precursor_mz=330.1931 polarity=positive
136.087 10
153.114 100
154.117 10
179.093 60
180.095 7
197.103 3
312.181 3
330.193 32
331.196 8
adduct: [M+H]+
neutral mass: 329.1852
formula: C17H23N5O2
rdbe: 9
smiles: c12nnc(CNC(=O)NC(CO)Cc3ccccc3)n1CCCC2
name: 1-[(2S)-1-hydroxy-3-phenylpropan-2-yl]-3-({5H,6H,7H,8H-[1,2,4]triazolo[4,3-a]pyridin-3-yl}methyl)urea
instrument: Bruker timsTOF Pro 2
collision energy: 20 eV
ccs: 177.4
